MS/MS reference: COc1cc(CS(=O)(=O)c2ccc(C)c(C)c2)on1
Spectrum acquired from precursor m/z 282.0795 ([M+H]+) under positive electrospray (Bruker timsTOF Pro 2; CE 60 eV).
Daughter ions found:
BIG PEAKS: [98.0244]
MID-SIZE PEAKS: [68.9981; 77.0394; 84.0451; 91.0551; 103.0548; 105.0695; 113.0478]
SMALL PEAKS: [79.0555; 80.0137; 104.0638; 112.0394; 115.0539; 116.0636; 119.0864]
